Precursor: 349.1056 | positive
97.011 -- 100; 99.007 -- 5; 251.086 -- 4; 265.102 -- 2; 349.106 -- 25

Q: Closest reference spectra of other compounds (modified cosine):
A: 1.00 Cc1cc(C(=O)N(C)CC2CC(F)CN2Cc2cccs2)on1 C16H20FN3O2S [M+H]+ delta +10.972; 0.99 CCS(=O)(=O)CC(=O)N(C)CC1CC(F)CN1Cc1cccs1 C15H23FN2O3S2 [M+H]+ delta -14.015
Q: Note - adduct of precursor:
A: [M+H]+
Q: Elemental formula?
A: C14H21FN2O3S2
Q: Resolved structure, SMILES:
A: CN(CC1CC(F)CN1Cc1cccs1)C(=O)CS(C)(=O)=O
Q: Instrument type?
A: Bruker timsTOF Pro 2
Q: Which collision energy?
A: 20/40/60 eV combined
Q: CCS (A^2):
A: 170.9
